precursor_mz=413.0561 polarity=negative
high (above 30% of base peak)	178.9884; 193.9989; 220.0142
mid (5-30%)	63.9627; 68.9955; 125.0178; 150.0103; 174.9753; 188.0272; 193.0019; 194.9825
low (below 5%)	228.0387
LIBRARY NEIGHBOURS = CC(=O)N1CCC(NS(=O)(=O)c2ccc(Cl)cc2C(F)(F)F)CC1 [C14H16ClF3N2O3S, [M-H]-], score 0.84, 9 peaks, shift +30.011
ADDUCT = [M-H]-
CANDIDATE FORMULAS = C15H18ClF3N2O4S (+1.4 ppm), C27H11FN2S (+1.6 ppm), C14H17ClF2N2O8 (-1.9 ppm), C29H12ClF (+5.4 ppm), C10H21ClF2N4O5S2 (+5.7 ppm); 283 CHNOPSFCl formulas within 10 ppm
FORMULA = C15H18ClF3N2O4S
FRAGMENTS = 178.9884 C7H3ClF3-, 68.9955 CF3-, 63.9627 O2S-
SMILES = C1(NS(=O)(=O)c2ccc(Cl)cc2C(F)(F)F)CCN(C(=O)OCC)CC1
INSTRUMENT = Bruker timsTOF Pro 2
COLLISION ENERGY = 60 eV
CCS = 189.7
